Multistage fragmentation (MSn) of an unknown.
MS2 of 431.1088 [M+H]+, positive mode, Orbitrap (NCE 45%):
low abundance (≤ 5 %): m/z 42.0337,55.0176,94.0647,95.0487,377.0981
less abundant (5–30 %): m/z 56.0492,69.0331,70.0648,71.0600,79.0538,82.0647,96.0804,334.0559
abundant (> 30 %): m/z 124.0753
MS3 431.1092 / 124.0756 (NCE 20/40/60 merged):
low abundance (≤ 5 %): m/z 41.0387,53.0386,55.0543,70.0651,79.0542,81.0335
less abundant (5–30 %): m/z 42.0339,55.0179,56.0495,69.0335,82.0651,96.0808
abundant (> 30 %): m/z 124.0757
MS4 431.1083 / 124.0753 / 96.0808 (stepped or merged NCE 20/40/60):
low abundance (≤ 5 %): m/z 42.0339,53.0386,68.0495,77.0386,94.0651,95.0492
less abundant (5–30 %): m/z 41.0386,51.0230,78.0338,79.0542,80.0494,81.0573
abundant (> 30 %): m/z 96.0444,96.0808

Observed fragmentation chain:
C21H18ClF2N4O2+, minus C14H8ClF2N3O gives C7H10NO+, minus CO gives C6H10N+
Formula: C21H17ClF2N4O2
Smiles: C=CC(=O)N1CCN(c2ncnc3c(F)c(-c4c(O)cccc4F)c(Cl)cc23)CC1
